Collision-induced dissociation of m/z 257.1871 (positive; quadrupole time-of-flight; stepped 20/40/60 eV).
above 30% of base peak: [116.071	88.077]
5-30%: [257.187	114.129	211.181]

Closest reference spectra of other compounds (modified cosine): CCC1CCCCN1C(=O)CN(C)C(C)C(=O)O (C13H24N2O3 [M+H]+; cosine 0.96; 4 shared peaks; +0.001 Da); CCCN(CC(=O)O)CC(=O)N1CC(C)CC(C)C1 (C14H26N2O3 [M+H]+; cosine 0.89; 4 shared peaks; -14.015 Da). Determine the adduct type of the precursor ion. [M+H]+. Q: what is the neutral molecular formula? C13H24N2O3. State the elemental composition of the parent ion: C13H25N2O3+. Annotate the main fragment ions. 211.181 C12H23N2O+, 116.071 C5H10NO2+, 114.129 C7H16N+, 88.077 C4H10NO+. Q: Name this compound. 2-{[2-(2,6-dimethylpiperidin-1-yl)-2-oxoethyl](methyl)amino}propanoic acid. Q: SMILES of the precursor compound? CC(C(=O)O)N(C)CC(=O)N1C(C)CCCC1C.
